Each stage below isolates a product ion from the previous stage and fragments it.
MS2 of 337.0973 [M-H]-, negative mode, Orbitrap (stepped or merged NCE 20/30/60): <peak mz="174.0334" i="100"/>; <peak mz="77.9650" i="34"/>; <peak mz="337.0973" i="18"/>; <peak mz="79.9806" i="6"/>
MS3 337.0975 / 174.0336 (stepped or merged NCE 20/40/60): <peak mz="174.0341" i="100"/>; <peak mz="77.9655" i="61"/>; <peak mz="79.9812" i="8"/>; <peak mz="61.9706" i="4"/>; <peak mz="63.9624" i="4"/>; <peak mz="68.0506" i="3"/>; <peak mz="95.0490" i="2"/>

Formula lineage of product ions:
C14H17N4O4S-, minus C9H9NO2 gives C5H8N3O2S-
What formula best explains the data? C14H18N4O4S. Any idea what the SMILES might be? Cc1cnn(C)c1S(=O)(=O)NCC(Cc1ccccn1)C(=O)O.
